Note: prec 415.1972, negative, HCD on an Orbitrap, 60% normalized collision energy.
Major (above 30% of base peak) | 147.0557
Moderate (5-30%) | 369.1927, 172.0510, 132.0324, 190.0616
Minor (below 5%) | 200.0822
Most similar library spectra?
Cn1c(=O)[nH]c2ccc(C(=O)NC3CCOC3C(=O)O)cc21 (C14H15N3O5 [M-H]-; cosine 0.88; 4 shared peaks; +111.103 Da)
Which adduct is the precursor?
[M+HCOO]-
Neutral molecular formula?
C20H26N4O3
Fragment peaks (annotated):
369.1927 C20H25N4O3-; 200.0822 C11H10N3O-; 190.0616 C9H8N3O2-; 172.0510 C9H6N3O-; 147.0557 C8H7N2O-; 132.0324 C7H4N2O-
What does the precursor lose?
CH2O2 (formic acid from the adduct) to 369.1927
Structure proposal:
Cn1c(=O)[nH]c2ccc(C(=O)NC3CCN(C(=O)C4CCCCC4)C3)cc21
